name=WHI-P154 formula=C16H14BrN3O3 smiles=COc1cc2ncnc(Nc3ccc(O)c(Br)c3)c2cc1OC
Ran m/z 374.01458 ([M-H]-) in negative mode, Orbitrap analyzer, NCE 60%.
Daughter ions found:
78.91847;999
173.02287;27
208.05144;91
220.05106;32
235.03836;25
236.04619;273
250.06190;40
264.04102;42
288.96133;20
315.97201;77
